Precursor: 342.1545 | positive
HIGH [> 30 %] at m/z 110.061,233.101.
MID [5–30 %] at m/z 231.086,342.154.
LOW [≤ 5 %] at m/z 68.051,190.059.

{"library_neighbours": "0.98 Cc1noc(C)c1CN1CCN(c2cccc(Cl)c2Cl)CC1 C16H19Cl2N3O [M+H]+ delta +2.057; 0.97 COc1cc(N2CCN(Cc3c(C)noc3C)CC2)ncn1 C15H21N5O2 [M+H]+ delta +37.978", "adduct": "[M+H]+", "candidate_formulas": "C13H23F3N3O2P (-2.3 ppm), C15H18F3N5O (+2.6 ppm), C14H23ClF3N3O (-2.8 ppm), C14H29Cl2N3S (+3.8 ppm), C9H21ClFN9O2 (-5.4 ppm); 43 CHNOPSFCl formulas within 10 ppm", "formula": "C15H18F3N5O", "fragments": "233.101 C9H12F3N4+; 231.086 C9H10F3N4+; 110.061 C6H8NO+", "smiles": "Cc1noc(C)c1CN1CCN(c2nccc(C(F)(F)F)n2)CC1", "instrument": "Bruker timsTOF Pro 2", "collision_energy": "20 eV", "ccs": "181.6"}
